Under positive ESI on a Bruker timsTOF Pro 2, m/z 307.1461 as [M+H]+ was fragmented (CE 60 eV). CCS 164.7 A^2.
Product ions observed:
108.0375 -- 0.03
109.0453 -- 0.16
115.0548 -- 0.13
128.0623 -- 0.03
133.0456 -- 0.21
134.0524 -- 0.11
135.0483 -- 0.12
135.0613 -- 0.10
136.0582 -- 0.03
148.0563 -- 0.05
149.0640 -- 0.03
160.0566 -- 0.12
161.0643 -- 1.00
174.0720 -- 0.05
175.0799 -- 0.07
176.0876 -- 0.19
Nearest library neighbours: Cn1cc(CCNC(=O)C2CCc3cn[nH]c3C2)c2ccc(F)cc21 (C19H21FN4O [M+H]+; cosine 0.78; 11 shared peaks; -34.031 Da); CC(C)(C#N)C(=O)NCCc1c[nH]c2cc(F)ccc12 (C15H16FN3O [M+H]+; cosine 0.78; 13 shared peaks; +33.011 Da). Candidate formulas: C9H19FN8OS (+0.5 ppm), C17H23O3P (+1.1 ppm), C16H19FN2O3 (+2.8 ppm), C16H19F5 (-6.1 ppm), C9H22N8S2 (-6.7 ppm); 34 CHNOPSFCl formulas within 10 ppm. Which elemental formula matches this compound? C16H19FN2O3. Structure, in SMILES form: Cn1cc(CCNC(=O)C2(O)CCOC2)c2ccc(F)cc21.
